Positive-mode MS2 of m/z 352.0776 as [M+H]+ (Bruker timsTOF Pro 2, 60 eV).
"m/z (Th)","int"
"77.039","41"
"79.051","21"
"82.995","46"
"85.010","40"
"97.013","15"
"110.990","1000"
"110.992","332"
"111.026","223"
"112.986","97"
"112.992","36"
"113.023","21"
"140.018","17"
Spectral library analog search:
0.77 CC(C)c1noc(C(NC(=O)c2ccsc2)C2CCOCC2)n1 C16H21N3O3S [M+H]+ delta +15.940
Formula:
C15H17N3O3S2
Main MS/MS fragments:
111.026 C6H7S+, 110.990 C5H3OS+, 85.010 C4H5S+, 82.995 C4H3S+
Loss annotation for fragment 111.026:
C9H11N3O3S
What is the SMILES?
O=C(CNC(=O)CNC(=O)c1cccs1)NCCc1cccs1
